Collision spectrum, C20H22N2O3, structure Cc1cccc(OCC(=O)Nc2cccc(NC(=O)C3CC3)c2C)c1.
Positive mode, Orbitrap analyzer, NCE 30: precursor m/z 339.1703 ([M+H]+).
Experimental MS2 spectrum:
<pre>
> 58.0651|123 (C3H8N+)
> 69.0332|71 (C4H5O+)
> 91.0543|835 (C7H7+)
> 93.0695|42 (C7H9+)
> 121.0644|431 (C8H9O+)
> 123.0911|48 (C7H11N2+)
> 135.0914|203 (C8H11N2+)
> 136.0753|45 (C8H10NO+)
> 146.0837|56 (C9H10N2+)
> 161.0707|155 (C9H9N2O+)
> 163.0864|215 (C9H11N2O+)
> 175.0865|234 (C10H11N2O+)
> 175.1229|131 (C11H15N2+)
> 191.1178|136 (C11H15N2O+)
> 203.1179|999 (C12H15N2O+)
> 214.1099|40 (C13H14N2O+)
> 243.1112|121
> 271.1444|63 (C16H19N2O2+)
> 321.1604|113 (C20H21N2O2+)
> 339.1679|173
</pre>
